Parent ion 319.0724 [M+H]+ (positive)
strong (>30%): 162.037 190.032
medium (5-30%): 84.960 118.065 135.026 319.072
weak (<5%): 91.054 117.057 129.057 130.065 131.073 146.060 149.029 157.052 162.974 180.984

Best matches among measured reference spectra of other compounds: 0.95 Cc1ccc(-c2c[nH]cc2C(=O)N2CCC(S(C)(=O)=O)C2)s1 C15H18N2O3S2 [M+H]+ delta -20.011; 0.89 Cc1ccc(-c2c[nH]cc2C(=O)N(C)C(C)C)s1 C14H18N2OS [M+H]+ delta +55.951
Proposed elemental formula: C13H13F3N2O2S
Substructures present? amide, alcohol, thiophene, trifluoromethyl
Propose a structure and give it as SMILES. Cc1ccc(-c2c[nH]cc2C(=O)NCC(O)C(F)(F)F)s1
Which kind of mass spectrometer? Orbitrap ID-X
Collision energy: stepped or merged NCE 15/20/30/60
